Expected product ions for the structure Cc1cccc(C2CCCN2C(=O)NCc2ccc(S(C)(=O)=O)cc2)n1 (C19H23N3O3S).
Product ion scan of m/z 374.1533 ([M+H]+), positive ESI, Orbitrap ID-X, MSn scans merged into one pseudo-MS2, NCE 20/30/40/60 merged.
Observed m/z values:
70.065	20
94.065	47
131.073	10
132.081	10
134.096	20
146.096	17
163.123	100
189.102	34
